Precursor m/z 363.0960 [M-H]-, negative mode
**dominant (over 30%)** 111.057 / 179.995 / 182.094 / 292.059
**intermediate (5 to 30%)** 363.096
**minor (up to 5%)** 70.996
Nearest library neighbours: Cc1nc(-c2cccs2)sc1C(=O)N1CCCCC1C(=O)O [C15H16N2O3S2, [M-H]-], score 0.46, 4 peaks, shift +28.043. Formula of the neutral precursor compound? C16H20N4O2S2. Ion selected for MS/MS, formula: C16H19N4O2S2-. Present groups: amide, urea, pyrrolidine, thiophene, thiazole. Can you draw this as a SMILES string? CCNC(=O)N1CCC(NC(=O)c2sc(-c3ccsc3)nc2C)C1. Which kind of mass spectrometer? Bruker timsTOF Pro 2. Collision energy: 20 eV. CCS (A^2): 196.6.
